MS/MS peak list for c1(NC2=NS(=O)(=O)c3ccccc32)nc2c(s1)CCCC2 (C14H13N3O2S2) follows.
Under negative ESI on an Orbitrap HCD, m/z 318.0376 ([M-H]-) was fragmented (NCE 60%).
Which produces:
tall (above 30% of base peak): 206.002 290.006 318.037. medium (5-30%): 61.970 81.975 102.034 143.061 149.005 178.044 181.007 181.076 192.056 193.076 226.044 227.064. short (below 5%): 197.968.
